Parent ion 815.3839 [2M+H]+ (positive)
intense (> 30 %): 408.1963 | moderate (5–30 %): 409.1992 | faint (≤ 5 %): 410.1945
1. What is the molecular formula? C20H29N3O4S
2. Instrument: Bruker timsTOF Pro 2
3. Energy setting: 40 eV
4. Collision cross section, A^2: 280.9
